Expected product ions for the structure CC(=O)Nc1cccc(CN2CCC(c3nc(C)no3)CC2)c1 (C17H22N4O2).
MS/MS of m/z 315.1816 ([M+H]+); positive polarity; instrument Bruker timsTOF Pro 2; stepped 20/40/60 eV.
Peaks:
• 77.0394; 12
• 79.0550; 13
• 82.0660; 3
• 106.0657; 83
• 107.0496; 5
• 148.0764; 100
• 166.0981; 3
• 315.1826; 91
